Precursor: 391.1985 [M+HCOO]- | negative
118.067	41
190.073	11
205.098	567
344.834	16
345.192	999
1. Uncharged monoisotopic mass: 346.2005
2. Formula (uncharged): C18H26N4O3
3. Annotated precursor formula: C19H27N4O5-
4. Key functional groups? ester; methoxy; primary amine; urea; pyridine
5. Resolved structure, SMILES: c1(C2CC2)nc(CNC(=O)NC2CCC(CN)C2)ccc1C(=O)OC
6. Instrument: Bruker timsTOF Pro 2
7. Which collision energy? 20/40/60 eV combined
8. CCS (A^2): 208.5
